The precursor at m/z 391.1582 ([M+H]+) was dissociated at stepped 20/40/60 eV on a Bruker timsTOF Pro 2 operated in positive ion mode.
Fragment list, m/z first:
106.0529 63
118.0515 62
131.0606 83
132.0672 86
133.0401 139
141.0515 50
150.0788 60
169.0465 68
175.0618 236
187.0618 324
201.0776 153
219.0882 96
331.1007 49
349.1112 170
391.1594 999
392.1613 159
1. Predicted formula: C19H20F2N4O3
2. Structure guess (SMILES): CC(C)c1noc(-c2ccnc(NCC(O)COc3ccc(F)c(F)c3)c2)n1
3. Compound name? 1-(3,4-difluorophenoxy)-3-({4-[3-(propan-2-yl)-1,2,4-oxadiazol-5-yl]pyridin-2-yl}amino)propan-2-ol
